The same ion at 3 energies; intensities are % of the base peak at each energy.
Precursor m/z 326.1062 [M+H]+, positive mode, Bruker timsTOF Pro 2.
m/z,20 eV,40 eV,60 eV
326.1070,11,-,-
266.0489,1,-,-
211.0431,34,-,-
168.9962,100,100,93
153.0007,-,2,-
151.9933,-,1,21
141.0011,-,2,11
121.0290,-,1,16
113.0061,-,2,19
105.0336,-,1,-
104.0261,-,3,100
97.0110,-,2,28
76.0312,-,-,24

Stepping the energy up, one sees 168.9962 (C7H5O3S+) lose its lead to 104.0261 (C7H4O+).
Fragments	211.0431 C10H11O3S+, 168.9962 C7H5O3S+, 151.9933 C7H4O2S+, 141.0011 C6H5O2S+, 113.0061 C5H5OS+, 104.0261 C7H4O+, 97.0110 C5H5S+, 76.0312 C6H4+
Formula	C15H19NO5S
Smiles	CC(C)S(=O)(=O)c1ccccc1C(=O)N1CCC(C(=O)O)C1
